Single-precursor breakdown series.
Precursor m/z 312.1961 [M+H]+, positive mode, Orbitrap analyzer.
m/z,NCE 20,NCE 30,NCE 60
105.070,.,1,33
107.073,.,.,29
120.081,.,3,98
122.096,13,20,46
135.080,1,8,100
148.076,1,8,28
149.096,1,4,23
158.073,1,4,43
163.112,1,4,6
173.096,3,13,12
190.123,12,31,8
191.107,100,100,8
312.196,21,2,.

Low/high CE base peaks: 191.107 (C12H15O2+) / 135.080 (C9H11O+).
1. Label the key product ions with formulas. 191.107 C12H15O2+; 190.123 C12H16NO+; 173.096 C12H13O+; 158.073 C11H10O+; 149.096 C10H13O+; 148.076 C9H10NO+; 135.080 C9H11O+; 122.096 C8H12N+
2. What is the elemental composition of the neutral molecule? C20H25NO2
3. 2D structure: COc1ccc(CCCC(=O)Nc2cc(C)ccc2C)cc1C
